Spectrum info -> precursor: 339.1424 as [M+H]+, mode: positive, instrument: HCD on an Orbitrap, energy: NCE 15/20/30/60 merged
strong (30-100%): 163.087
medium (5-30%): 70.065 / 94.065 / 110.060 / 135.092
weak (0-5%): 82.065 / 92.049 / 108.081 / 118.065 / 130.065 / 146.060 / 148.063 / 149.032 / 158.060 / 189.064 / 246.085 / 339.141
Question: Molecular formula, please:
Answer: C16H17F3N4O
Question: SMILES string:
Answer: Cc1cccc(N(C)C(=O)Cn2nc(C(F)(F)F)c3c2CCC3)n1
